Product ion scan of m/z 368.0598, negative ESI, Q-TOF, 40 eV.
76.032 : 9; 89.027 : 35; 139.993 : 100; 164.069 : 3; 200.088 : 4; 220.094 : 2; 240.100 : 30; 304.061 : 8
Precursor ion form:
[M-H]-
Monoisotopic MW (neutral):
369.0658
Provide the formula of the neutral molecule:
C14H15F4NO4S
Total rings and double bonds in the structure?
6
Tentative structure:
c1cc(C(=O)O)cc(F)c1S(=O)(=O)NC1CCCCC1C(F)(F)F
